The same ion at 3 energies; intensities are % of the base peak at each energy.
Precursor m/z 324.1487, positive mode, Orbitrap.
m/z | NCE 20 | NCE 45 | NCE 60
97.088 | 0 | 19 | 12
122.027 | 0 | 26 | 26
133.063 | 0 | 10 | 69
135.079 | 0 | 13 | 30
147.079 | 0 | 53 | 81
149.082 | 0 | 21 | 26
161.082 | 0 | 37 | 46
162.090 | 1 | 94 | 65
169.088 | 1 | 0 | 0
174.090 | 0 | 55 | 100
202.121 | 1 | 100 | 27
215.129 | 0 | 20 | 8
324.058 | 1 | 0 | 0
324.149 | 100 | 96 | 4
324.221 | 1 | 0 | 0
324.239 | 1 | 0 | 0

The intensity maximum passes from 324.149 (C14H22N5O2S+) at low energy to 174.090 (C9H10N4+) at high energy.
ADDUCT	[M+H]+
FRAGMENTS	215.129 C12H15N4+; 202.121 C11H14N4+; 174.090 C9H10N4+; 162.090 C8H10N4+; 161.082 C8H9N4+; 149.082 C7H9N4+; 133.063 C7H7N3+; 122.027 C3H8NO2S+
FORMULA	C14H21N5O2S
SMILES	Cc1cc(N2CCCC(N(C)S(C)(=O)=O)C2)n2nccc2n1
